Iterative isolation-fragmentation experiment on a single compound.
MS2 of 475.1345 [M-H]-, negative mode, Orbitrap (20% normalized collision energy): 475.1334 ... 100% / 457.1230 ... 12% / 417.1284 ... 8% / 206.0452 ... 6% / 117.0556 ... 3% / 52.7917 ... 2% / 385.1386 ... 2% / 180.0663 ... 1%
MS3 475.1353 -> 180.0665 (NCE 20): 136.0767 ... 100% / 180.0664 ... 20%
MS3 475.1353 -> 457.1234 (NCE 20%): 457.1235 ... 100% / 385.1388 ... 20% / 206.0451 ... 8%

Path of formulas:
C22H23N2O10- -(C13H13NO7)-> C9H10NO3-
C22H23N2O10- -(H2O)-> C22H21N2O9-
Formula: C22H24N2O10
Candidate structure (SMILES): O=C(O)CN(CC(=O)O)c1ccccc1OCCOc1ccccc1N(CC(=O)O)CC(=O)O
What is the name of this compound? BAPTA
